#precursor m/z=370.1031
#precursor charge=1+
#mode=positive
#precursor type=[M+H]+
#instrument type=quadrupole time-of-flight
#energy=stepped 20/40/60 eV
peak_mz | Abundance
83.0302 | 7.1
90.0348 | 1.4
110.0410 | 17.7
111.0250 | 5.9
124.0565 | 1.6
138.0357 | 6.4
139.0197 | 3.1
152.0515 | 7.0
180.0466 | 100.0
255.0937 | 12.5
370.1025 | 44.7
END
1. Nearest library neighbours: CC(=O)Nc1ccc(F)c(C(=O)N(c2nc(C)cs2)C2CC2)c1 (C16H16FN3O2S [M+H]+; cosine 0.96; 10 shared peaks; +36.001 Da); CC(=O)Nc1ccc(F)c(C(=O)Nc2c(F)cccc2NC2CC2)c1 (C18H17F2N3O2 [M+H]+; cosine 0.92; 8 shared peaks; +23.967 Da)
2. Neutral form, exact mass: 369.0947
3. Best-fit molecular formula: C19H16FN3O2S
4. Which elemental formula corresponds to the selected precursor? C19H17FN3O2S+
5. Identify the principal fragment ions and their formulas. 255.0937 C15H12FN2O+; 180.0466 C9H7FNO2+; 152.0515 C8H7FNO+; 138.0357 C7H5FNO+; 110.0410 C6H5FN+
6. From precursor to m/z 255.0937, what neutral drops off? C4H5NOS
7. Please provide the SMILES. CC(=O)Nc1ccc(F)c(C(=O)N(c2ccccc2)c2nc(C)cs2)c1
